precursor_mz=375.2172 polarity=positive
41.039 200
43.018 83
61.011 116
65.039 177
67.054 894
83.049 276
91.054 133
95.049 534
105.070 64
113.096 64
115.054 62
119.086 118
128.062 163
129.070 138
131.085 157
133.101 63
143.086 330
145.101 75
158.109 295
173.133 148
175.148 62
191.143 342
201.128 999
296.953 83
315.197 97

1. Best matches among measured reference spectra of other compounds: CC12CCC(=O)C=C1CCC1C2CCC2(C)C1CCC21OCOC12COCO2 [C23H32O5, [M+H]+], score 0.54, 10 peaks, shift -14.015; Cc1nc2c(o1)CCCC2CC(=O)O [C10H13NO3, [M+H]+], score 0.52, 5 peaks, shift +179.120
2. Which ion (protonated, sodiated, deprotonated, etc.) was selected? [M+H-2H2O]+
3. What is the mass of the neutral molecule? 410.2305
4. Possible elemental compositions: C22H34O7 (+1.5 ppm), C22H38Cl2F2 (-2.0 ppm), C16H30N10OS (-3.5 ppm), C16H36ClN6O2P (-3.7 ppm); 35 CHNOPSFCl formulas within 5 ppm
5. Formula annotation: C22H34O7
6. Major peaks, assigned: 201.128 C14H17O+, 191.143 C13H19O+, 158.109 C12H14+, 95.049 C6H7O+, 83.049 C5H7O+, 67.054 C5H7+, 65.039 C5H5+, 41.039 C3H5+
7. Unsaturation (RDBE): 6
8. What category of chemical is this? Prenol lipids / Triterpenoids
9. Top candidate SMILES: C=CC1(C)CC(=O)C2(O)C(C)(O1)C(OC(C)=O)C(O)C1C(C)(C)CCC(O)C12C
10. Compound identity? forskolin
11. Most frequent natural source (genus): Plectranthus
12. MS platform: Orbitrap ID-X, MSn scans merged into one pseudo-MS2
13. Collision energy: merged NCE 20/30/40/60
